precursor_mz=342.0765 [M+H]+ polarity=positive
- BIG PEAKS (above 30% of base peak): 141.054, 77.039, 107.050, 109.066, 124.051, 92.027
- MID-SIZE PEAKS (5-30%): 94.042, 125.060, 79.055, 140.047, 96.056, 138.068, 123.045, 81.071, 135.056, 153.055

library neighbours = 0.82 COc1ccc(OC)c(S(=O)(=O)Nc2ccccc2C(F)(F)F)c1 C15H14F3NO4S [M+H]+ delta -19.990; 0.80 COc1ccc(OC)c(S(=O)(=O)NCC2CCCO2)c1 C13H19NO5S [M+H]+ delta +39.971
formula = C13H15N3O6S
diagnostic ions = 77.039 = phenyl
groups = carboxylic acid, methoxy, sulfonamide, benzene ring, pyrazole
smiles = COc1ccc(OC)c(S(=O)(=O)Nc2cc(C(=O)O)n(C)n2)c1
instrument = Bruker timsTOF Pro 2
collision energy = 40 eV
ccs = 176.3
